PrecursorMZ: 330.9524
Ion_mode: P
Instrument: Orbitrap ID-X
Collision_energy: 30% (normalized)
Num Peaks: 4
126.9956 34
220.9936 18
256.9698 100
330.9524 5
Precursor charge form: [M+H]+. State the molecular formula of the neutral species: C12H8Cl2N2OS2. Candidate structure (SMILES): O=C1CSC(c2ccc(Cl)cc2Cl)N1c1nccs1.
